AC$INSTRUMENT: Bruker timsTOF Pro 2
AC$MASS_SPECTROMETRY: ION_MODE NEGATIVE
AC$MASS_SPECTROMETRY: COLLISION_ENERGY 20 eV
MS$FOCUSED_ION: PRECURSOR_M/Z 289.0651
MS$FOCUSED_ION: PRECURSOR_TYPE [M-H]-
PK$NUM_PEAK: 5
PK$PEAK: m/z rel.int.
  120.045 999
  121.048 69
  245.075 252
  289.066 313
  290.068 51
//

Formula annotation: C14H14N2O3S. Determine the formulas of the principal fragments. 245.075 C13H13N2OS-, 120.045 C7H6NO-. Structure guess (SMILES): Cc1nc(C)c(CNC(=O)c2ccc(C(=O)O)cc2)s1.
